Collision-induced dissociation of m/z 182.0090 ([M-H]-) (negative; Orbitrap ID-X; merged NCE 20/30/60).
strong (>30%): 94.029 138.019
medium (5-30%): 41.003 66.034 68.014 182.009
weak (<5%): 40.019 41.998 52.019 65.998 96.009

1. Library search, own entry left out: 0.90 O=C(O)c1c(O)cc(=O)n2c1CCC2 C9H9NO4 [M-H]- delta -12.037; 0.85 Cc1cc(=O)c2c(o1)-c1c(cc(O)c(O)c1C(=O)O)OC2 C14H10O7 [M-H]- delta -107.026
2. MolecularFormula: C7H5NO5
3. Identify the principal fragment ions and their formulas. 138.019 C6H4NO3-; 94.029 C5H4NO-; 66.034 C4H4N-
4. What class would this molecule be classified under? Organoheterocyclic compounds > Pyridines and derivatives > Pyridinecarboxylic acids and derivatives
5. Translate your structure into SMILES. O=C(O)c1cc(=O)cc(C(=O)O)[nH]1
6. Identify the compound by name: Chelidamic acid
